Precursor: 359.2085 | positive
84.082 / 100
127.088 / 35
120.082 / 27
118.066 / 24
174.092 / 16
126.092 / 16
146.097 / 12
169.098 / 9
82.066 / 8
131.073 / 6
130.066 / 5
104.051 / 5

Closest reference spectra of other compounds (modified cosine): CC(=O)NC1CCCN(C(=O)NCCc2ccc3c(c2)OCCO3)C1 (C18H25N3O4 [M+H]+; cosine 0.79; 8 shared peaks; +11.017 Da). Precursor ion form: [M+H]+. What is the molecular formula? C19H26N4O3. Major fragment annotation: 127.088 C6H11N2O+; 120.082 C8H10N+; 84.082 C5H10N+. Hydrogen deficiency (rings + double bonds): 9. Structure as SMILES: C1(C)CC(NC(=O)N2CCCC(NC(C)=O)C2)C(=O)N1c1ccccc1. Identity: 3-acetamido-N-(5-methyl-2-oxo-1-phenylpyrrolidin-3-yl)piperidine-1-carboxamide. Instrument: Bruker timsTOF Pro 2. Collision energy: 60 eV. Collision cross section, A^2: 185.7.
